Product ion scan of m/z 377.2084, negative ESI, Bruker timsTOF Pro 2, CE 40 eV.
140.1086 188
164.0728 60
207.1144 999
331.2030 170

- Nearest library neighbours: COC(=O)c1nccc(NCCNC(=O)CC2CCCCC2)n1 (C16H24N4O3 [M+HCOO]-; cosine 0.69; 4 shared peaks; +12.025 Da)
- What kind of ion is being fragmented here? [M+HCOO]-
- Candidate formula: C19H28N2O3
- Identify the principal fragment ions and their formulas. 331.2030 C19H27N2O3-, 207.1144 C11H15N2O2-, 164.0728 C9H10NO2-, 140.1086 C8H14NO-
- Observed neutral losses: CH2O2 (formic acid from the adduct) to 331.2030
- Give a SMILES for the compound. COCc1cccc(C(=O)NCCNC(=O)CC2CCCCC2)c1
- Identify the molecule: 2-cyclohexyl-N-(2-{[3-(methoxymethyl)phenyl]formamido}ethyl)acetamide
